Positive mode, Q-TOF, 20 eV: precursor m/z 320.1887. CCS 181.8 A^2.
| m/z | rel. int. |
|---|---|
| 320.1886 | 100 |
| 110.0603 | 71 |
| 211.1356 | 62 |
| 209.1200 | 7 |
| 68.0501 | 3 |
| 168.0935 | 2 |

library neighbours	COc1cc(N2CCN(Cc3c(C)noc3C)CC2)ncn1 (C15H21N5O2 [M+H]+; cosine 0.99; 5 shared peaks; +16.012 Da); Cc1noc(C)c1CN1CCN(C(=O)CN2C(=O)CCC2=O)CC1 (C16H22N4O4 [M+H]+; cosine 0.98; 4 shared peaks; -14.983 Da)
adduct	[M+H]+
candidate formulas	C16H22FN5O (+1.8 ppm), C16H30FNS2 (+3.3 ppm), C10H24F3N5O3 (-5.3 ppm), C11H22F5N5 (+5.9 ppm), C15H26FNO5 (+6.0 ppm); 17 CHNOPSFCl formulas within 10 ppm
formula	C16H22FN5O
precursor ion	C16H23FN5O+
fragments	211.1356 C10H16FN4+; 209.1200 C10H14FN4+; 110.0603 C6H8NO+
name	4-{4-[(3,5-dimethyl-1,2-oxazol-4-yl)methyl]piperazin-1-yl}-6-ethyl-5-fluoropyrimidine
smiles	CCc1ncnc(N2CCN(Cc3c(C)noc3C)CC2)c1F
